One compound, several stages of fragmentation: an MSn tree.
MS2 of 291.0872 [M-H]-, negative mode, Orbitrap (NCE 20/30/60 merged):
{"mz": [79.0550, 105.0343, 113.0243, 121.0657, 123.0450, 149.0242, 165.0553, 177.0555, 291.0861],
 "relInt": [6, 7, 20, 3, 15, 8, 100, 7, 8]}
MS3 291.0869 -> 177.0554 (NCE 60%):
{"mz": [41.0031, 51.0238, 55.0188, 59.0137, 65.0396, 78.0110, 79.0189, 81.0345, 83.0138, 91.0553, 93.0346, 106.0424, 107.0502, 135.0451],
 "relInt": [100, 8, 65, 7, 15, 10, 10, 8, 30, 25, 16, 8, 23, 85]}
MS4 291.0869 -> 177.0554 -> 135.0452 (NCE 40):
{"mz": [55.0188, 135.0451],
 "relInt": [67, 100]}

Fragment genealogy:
C15H15O6- -(C5H6O3)-> C10H9O3- -(C2H2O)-> C8H7O2-
Question: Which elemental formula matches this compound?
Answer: C15H16O6
Question: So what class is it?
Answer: Organic oxygen compounds > Organooxygen compounds > Carbonyl compounds
Question: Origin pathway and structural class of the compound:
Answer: Polyketides > Phloroglucinols > Dimeric phloroglucinols
Question: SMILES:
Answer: CC(=O)c1cc(C)c(O)c(CC2=C(O)C(C)OC2=O)c1O
Question: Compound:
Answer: Peniphenone D
Question: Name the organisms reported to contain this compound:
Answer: Penicillium dipodomyicola
